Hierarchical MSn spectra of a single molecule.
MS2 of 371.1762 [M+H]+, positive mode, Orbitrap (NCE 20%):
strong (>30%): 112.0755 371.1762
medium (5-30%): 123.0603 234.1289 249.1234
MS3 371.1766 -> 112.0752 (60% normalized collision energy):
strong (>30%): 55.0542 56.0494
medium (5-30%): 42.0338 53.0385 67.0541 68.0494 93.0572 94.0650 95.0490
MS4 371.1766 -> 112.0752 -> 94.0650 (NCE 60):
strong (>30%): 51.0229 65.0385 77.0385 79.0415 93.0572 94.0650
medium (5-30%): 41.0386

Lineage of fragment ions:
C21H24FN2O3+ -(C15H14FNO2)-> C6H10NO+ -(H2O)-> C6H8N+
Question: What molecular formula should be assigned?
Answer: C21H23FN2O3
Question: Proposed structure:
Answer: CC(c1ccccc1F)N1CCC(C(=O)Nc2ccc3c(c2)OCO3)CC1
